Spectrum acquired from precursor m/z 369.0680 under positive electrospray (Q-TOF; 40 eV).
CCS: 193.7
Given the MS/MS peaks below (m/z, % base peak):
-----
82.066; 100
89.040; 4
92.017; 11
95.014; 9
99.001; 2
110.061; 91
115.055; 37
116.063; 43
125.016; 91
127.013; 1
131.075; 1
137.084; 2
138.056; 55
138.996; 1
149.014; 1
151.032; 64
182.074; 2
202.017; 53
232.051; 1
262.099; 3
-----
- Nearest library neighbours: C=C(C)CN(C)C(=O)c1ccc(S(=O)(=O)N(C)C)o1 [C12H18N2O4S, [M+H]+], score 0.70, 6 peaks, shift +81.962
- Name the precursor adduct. [M+H]+
- Exact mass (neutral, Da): 368.0598
- Top-ranked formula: C16H17ClN2O4S
- Annotated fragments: 202.017 C7H8NO4S+, 151.032 C9H8Cl+, 138.056 C7H8NO2+, 116.063 C9H8+, 110.061 C6H8NO+
- Library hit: N-[(1R,2S)-2-(4-chlorophenyl)cyclopropyl]-5-(dimethylsulfamoyl)furan-2-carboxamide
- Structural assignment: CN(C)S(=O)(=O)c1ccc(C(=O)NC2CC2c2ccc(Cl)cc2)o1
